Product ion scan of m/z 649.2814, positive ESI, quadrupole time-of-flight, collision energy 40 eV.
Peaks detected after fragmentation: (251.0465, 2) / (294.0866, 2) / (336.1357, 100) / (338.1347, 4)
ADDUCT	[2M+Na]+
FORMULA	C14H23N3O3S
